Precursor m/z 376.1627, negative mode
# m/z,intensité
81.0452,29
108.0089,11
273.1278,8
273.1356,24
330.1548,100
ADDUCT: [M+HCOO]-
NEUTRAL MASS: 331.1644
FORMULA: C16H21N5O3
NEUTRAL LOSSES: CH2O2 (formic acid from the adduct) to 330.1548
GROUPS: amide; piperidine; imidazole; pyrimidine
SMILES: Cc1nccn1C1CCCN(C(=O)Cn2ccc(=O)n(C)c2=O)C1
INSTRUMENT: Bruker timsTOF Pro 2
COLLISION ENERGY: stepped 20/40/60 eV
CCS: 201.9
